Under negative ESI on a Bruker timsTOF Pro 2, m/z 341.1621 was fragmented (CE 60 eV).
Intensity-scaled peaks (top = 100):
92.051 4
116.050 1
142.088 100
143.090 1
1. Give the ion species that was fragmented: [M-H]-
2. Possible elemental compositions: C18H22N4O3 (+0.5 ppm), C12H24F2N4O5 (-6.1 ppm), C15H32ClO4P (-9.6 ppm); 48 CHNOPSFCl formulas within 10 ppm
3. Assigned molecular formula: C18H22N4O3
4. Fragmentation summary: 142.088 C7H12NO2-, 92.051 C6H6N-
5. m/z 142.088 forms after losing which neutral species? C11H9N3O
6. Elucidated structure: Cc1c(CC(=O)N2CCCC(C)(C(=O)O)C2)nnn1-c1ccccc1
7. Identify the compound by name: 3-methyl-1-[2-(5-methyl-1-phenyl-1H-1,2,3-triazol-4-yl)acetyl]piperidine-3-carboxylic acid
